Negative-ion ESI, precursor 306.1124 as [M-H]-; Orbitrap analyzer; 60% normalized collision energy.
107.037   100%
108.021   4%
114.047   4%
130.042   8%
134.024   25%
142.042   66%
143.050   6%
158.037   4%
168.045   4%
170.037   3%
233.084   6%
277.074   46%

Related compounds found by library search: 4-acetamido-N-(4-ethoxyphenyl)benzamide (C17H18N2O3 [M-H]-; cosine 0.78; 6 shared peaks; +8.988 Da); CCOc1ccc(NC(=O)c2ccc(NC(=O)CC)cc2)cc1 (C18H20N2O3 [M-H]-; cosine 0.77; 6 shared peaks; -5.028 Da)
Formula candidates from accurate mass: C12H14FN7O2 (+1.2 ppm), C8H19F2N3O7 (+1.9 ppm), C12H22FN3OS2 (+2.7 ppm), C11H18F5NO3 (-3.3 ppm), C19H17NO3 (-3.8 ppm); 21 CHNOPSFCl formulas within 5 ppm
Molecular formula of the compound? C19H17NO3
Detected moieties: amide; phenol; benzene ring
Any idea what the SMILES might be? CCOc1ccc(NC(=O)c2cc3ccccc3cc2O)cc1
